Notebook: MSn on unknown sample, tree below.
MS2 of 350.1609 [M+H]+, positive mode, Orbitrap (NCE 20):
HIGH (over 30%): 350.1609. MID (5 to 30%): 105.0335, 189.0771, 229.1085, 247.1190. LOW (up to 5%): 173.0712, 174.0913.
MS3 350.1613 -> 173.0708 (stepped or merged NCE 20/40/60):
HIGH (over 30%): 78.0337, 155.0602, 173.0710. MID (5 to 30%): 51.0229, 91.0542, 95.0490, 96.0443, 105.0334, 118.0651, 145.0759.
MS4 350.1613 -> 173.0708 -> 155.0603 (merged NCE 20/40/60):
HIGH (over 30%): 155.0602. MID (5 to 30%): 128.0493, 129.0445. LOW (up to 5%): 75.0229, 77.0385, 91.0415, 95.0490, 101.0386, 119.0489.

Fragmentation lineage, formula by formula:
C19H20N5O2+ -(C9H11N3O)-> C10H9N2O+ -(H2O)-> C10H7N2+
formula	C19H19N5O2
smiles	Cc1noc(-c2cccnc2N2CCC(NC(=O)c3ccccc3)C2)n1
